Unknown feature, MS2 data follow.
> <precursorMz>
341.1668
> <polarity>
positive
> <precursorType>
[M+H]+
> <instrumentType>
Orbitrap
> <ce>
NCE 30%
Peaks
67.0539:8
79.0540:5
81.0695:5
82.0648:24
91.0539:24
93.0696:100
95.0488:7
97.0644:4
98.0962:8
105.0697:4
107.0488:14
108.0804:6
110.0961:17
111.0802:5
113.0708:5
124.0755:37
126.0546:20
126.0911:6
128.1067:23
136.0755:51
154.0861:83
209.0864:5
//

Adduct [M+H]+ -> M = 341.1668 - 1.0073 = 340.1595 Da
25 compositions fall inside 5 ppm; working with C17H22F2N2O3 (-1.0 ppm; RDBE 7).
Key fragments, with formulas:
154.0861 C8H12NO2+, loss of C9H11F2NO
136.0755 C8H10NO+, loss of C9H13F2NO2
124.0755 C7H10NO+, loss of C10H13F2NO2
93.0696 C7H9+, loss of C10H14F2N2O3
91.0539 C7H7+, loss of C10H16F2N2O3
Pieces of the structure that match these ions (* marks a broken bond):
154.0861 *C(=O)N1CCC2(CCO2)CC1
124.0755 *N1CCC2(CCO2)CC1
Candidate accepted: CC(COc1ccc(F)cc1F)NC(=O)N1CCC2(CCO2)CC1, C17H22F2N2O3.
